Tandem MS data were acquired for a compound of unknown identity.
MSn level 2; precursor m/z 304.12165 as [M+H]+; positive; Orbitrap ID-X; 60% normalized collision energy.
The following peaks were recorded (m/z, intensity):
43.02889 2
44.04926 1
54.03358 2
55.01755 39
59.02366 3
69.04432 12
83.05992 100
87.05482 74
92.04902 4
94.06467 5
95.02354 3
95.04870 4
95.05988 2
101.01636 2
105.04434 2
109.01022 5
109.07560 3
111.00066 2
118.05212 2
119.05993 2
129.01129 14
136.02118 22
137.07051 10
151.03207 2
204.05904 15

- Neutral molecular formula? C14H17N5OS
- Detected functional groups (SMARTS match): amide, aniline nitrogen, benzene ring, pyrazole
- Structural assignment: Cc1cnn(CCC(=O)NNC(=S)Nc2ccccc2)c1
